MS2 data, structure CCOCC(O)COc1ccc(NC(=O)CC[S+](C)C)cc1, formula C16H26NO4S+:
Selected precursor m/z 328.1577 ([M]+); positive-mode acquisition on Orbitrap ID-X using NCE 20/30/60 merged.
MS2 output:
328.158 <62> [C16H26NO4S+]
266.138 <1000> [C14H20NO4+]
224.128 <154> [C12H18NO3+]
210.113 <103> [C11H16NO3+]
202.086 <31> [C12H12NO2+]
176.071 <30> [C10H10NO2+]
122.060 <185> [C7H8NO+]
108.044 <353> [C6H6NO+]
103.075 <256> [C5H11O2+]
81.033 <24> [C5H5O+]
75.044 <127> [C3H7O2+]
59.049 <112> [C3H7O+]
57.033 <143> [C3H5O+]
55.018 <25> [C3H3O+]
45.033 <31> [C2H5O+]
